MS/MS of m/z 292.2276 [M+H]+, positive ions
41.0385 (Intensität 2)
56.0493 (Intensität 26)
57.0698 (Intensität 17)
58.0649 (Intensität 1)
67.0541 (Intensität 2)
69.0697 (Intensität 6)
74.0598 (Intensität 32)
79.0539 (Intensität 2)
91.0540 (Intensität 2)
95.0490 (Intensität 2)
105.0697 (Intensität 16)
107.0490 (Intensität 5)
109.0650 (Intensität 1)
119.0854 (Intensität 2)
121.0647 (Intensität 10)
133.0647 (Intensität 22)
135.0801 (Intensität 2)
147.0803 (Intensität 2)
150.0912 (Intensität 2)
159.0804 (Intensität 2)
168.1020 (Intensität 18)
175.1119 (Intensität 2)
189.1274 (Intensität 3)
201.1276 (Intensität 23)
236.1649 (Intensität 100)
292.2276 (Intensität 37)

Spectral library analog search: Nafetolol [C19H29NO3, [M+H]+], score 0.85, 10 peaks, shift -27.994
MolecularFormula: C18H29NO2
Peak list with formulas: 236.1649 C14H22NO2+; 74.0598 C3H8NO+; 56.0493 C3H6N+
What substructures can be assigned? alcohol; secondary amine; benzene ring
Annotation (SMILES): CC(C)(C)NCC(O)COc1ccccc1C1CCCC1
Identify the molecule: penbutolol
Instrument: Orbitrap ID-X
Which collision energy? NCE 20/30/60 merged
